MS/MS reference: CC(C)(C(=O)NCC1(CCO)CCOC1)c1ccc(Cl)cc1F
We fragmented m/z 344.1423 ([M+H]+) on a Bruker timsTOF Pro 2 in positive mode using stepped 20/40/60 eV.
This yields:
- Big peaks (>30%): 143.0066 171.0383 344.1433
- Mid-size peaks (5-30%): 128.1078 326.1325
